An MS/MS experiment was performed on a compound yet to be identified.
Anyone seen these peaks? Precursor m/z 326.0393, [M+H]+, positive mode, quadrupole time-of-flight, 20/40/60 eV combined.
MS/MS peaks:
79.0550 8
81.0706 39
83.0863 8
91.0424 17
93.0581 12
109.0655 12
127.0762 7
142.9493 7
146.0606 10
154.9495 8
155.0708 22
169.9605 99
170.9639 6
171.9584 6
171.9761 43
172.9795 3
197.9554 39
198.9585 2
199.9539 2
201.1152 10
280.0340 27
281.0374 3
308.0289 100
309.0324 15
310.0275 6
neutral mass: 325.0314
fragments: 308.0289 C14H15BrNO2+, 171.9761 C6H7BrN+, 169.9605 C6H5BrN+
formula: C14H16BrNO3
groups: carboxylic acid, amide, benzene ring, aryl bromide
smiles: O=C(O)C1CCCCC1C(=O)Nc1ccc(Br)cc1
